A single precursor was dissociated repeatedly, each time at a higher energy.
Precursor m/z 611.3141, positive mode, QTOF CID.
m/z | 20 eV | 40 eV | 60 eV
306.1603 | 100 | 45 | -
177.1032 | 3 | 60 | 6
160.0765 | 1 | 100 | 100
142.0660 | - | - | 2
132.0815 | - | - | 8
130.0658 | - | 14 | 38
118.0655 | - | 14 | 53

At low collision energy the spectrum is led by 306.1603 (C19H20N3O+); at high energy, 160.0765 (C10H10NO+) takes over.
adduct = [2M+H]+
fragments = 306.1603 C19H20N3O+, 177.1032 C10H13N2O+, 160.0765 C10H10NO+, 130.0658 C9H8N+, 118.0655 C8H8N+
formula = C19H19N3O
smiles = CC(NCC1CC(=O)Nc2ccccc21)c1cccc(C#N)c1
